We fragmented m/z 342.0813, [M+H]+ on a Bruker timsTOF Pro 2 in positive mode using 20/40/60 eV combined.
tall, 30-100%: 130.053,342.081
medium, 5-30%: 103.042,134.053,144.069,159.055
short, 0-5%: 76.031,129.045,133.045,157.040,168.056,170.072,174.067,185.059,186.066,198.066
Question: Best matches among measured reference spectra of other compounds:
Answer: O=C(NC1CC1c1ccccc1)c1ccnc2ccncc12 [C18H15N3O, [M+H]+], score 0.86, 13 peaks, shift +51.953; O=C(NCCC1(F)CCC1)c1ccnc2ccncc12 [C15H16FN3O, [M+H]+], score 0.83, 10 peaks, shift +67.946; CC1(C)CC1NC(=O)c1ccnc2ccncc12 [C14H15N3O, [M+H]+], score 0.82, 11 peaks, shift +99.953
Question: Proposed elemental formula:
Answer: C18H13ClFN3O
Question: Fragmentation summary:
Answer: 159.055 C9H7N2O+; 134.053 C9H7F+; 130.053 C8H6N2+
Question: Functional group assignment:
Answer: amide; benzene ring; pyridine; aryl fluoride; aryl chloride
Question: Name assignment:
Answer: N-[(1R,2S)-2-(4-chloro-3-fluorophenyl)cyclopropyl]-1,6-naphthyridine-4-carboxamide
Question: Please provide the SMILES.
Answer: O=C(NC1CC1c1ccc(Cl)c(F)c1)c1ccnc2ccncc12
